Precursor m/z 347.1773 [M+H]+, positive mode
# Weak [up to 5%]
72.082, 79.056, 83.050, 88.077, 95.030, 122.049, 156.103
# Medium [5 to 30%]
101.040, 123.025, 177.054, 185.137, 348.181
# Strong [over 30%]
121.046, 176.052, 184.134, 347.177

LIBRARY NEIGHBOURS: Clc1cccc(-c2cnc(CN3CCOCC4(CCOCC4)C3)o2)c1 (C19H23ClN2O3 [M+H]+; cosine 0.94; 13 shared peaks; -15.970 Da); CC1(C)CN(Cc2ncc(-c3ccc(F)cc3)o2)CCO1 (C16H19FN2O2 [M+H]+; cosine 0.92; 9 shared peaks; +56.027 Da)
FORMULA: C19H23FN2O3
FRAGMENTS: 184.134 C10H18NO2+, 176.052 C10H7FNO+, 72.082 C4H10N+
SMILES: Fc1ccc(-c2cnc(CN3CCOCC4(CCOCC4)C3)o2)cc1
INSTRUMENT: Bruker timsTOF Pro 2
COLLISION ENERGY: 20/40/60 eV combined
CCS: 185.5
